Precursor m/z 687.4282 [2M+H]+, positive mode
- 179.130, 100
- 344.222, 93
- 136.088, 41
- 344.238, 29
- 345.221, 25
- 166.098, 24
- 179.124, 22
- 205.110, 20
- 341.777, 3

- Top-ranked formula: C17H25N7O
- Formula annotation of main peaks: 344.222 C17H26N7O+, 205.110 C10H13N4O+, 179.130 C9H15N4+, 166.098 C8H12N3O+, 136.088 C7H10N3+
- 2D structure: N1(c2ccnc(C)n2)CCN(C(=O)Nc2c(C)nn(CC)c2C)CC1
- MS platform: Bruker timsTOF Pro 2
- Energy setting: 60 eV
